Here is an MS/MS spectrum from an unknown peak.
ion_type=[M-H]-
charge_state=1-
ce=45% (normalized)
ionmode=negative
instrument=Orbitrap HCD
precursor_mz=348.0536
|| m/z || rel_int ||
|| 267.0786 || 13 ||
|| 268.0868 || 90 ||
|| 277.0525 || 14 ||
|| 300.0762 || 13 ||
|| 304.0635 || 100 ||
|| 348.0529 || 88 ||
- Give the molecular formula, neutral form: C19H12ClN3O2
- Connectivity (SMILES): O=C(O)c1ccc2c(c1)nc(Nc1cccc(Cl)c1)c1ccncc12
- Annotated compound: Silmitasertib
